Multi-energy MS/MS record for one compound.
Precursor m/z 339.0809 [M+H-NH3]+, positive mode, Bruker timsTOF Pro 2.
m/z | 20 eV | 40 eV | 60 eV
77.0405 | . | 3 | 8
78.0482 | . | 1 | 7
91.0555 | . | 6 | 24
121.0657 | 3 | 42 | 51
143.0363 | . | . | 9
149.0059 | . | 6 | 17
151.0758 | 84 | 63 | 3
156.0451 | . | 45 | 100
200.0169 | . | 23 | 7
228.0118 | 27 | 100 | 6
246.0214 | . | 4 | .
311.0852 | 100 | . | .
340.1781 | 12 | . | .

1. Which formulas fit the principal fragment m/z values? 311.0852 C17H15N2O2S+, 228.0118 C12H6NO2S+, 200.0169 C11H6NOS+, 91.0555 C7H7+
2. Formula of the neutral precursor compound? C18H17N3O3S
3. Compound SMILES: NC(=O)C1CCCCN1C(=O)c1csc(-c2cc3ccccc3o2)n1
4. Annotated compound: 1-[2-(1-benzofuran-2-yl)-1,3-thiazole-4-carbonyl]piperidine-2-carboxamide
